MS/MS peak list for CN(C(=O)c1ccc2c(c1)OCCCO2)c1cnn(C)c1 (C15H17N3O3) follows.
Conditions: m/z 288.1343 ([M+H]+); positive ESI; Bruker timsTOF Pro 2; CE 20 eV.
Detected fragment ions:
intense [>30%]: 138.067 [C6H8N3O+], 177.055 [C10H9O3+], 288.135 [C15H18N3O3+]
moderate [5-30%]: 110.072 [C5H8N3+]
